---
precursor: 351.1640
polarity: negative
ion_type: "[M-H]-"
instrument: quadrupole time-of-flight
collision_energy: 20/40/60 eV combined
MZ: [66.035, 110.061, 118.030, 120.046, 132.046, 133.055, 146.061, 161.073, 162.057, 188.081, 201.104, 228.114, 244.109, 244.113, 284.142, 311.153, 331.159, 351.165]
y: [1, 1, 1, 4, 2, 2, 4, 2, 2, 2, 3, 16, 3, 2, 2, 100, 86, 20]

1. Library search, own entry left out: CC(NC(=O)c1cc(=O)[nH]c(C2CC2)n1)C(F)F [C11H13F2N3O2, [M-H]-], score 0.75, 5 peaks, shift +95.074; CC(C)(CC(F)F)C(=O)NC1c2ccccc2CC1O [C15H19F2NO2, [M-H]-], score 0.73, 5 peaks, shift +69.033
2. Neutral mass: 352.1711
3. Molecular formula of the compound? C17H22F2N4O2
4. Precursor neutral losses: FH (hydrogen fluoride) to 331.159
5. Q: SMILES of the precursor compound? C1CC1N1C(=O)CCC(C(=O)NC2CC(F)(F)C2)C1c1nccn1C
